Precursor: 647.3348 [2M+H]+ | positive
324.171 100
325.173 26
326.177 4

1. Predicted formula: C19H21N3O2
2. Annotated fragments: 324.171 C19H22N3O2+
3. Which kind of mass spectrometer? Bruker timsTOF Pro 2
4. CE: 20 eV
5. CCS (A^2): 242.0
